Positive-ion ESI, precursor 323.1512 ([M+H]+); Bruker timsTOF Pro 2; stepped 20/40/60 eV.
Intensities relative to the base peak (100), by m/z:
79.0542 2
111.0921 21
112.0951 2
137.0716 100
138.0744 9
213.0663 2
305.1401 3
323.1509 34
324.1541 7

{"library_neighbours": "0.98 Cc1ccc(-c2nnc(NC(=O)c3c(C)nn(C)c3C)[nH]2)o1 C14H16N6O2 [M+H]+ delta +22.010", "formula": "C18H18N4O2", "smiles": "Cc1nn(C)c(C)c1C(=O)Nc1cccc(Oc2ccccn2)c1"}
